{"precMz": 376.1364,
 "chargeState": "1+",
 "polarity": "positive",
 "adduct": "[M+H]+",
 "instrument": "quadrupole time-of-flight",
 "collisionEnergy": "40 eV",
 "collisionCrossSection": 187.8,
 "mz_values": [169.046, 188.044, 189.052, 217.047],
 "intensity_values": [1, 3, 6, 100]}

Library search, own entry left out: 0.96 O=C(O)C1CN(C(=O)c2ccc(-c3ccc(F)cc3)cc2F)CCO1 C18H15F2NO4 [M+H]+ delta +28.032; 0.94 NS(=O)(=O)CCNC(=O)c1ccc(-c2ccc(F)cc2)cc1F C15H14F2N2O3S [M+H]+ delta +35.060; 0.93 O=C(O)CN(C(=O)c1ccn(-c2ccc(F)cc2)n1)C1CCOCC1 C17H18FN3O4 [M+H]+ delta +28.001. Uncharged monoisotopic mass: 375.1282. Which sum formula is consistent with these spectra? C20H19F2NO4. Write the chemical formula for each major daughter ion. 217.047 C13H7F2O+, 189.052 C12H7F2+, 188.044 C12H6F2+. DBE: 11. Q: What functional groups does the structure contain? carboxylic acid, amide, benzene ring, aryl fluoride. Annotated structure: O=C(O)CN(C(=O)c1ccc(-c2ccc(F)cc2)cc1F)C1CCOCC1.
